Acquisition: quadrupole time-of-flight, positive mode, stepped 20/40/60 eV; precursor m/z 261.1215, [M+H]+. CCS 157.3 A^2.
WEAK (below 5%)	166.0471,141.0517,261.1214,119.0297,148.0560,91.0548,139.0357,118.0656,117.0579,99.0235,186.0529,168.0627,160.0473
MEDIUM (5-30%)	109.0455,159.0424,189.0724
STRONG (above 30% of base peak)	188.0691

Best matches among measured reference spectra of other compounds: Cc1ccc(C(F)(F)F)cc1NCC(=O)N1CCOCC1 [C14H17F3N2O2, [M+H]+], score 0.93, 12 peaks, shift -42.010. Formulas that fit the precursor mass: C12H15F3N2O (+2.2 ppm), C12H18F2N2S (-6.4 ppm), C6H18ClFN6O2 (-8.3 ppm), C7H16N8OS (-9.8 ppm); 18 CHNOPSFCl formulas within 10 ppm. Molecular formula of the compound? C12H15F3N2O. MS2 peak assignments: 188.0691 C9H9F3N+, 159.0424 C8H6F3+, 119.0297 C8H4F+. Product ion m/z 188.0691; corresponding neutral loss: C3H7NO. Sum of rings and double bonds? 5. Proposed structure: CCNC(=O)CNc1cccc(C(F)(F)F)c1C.
